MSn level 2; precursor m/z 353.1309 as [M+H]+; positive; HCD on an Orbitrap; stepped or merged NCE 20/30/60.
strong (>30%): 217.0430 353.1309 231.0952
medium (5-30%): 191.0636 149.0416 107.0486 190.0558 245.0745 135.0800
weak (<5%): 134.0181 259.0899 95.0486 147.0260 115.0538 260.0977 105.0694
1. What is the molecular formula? C20H20N2O2S
2. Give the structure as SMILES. O=C(Nc1nc(-c2ccccc2)c(C)s1)C(CC)Oc1ccccc1
